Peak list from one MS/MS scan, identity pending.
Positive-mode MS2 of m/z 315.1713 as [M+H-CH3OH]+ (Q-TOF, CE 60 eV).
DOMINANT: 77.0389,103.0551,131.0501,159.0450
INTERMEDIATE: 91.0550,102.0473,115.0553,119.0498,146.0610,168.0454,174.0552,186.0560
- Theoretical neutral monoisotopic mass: 346.1893
- What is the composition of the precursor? C18H23N2O3+
- Peak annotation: 159.0450 C10H7O2+, 131.0501 C9H7O+, 103.0551 C8H7+
- Anyone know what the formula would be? C19H26N2O4
- rdbe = 8
- Substructures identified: amide, methoxy, benzene ring, furan
- Tentative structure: c12ccccc1c(COC)c(C(=O)N(CC)CC(=O)NC(C)(C)C)o2
